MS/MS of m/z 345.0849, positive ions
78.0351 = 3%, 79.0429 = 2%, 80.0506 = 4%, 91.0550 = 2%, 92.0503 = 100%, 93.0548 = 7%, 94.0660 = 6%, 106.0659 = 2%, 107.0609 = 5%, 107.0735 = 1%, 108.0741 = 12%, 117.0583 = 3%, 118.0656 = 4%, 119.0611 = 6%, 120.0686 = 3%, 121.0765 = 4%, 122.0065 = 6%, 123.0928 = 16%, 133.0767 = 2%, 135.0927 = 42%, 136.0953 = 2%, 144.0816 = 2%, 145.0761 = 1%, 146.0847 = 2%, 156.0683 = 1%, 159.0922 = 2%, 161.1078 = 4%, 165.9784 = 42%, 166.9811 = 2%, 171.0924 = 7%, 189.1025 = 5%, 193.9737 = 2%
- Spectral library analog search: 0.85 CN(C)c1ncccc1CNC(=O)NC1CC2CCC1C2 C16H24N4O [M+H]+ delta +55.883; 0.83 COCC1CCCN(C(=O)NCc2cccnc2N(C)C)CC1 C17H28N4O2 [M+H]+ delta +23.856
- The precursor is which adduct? [M+H]+
- Formula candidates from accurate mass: C9H14F2N4O8 (-1.0 ppm), C15H15ClF6 (+2.8 ppm), C14H13N6O3P (-3.1 ppm), C16H16N4OS2 (+3.1 ppm), C10H10F2N8O4 (-4.9 ppm); 113 CHNOPSFCl formulas within 10 ppm
- State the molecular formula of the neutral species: C16H16N4OS2
- Fragment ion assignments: 165.9784 C7H4NS2+; 135.0927 C8H11N2+; 92.0503 C6H6N+
- Proposed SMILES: s1ccc(-c2ncc(C(=O)NCc3cccnc3N(C)C)s2)c1
- Compound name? N-{[2-(dimethylamino)pyridin-3-yl]methyl}-2-(thiophen-3-yl)-1,3-thiazole-5-carboxamide
- Instrument: Bruker timsTOF Pro 2
- Energy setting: 60 eV
- CCS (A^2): 187.5
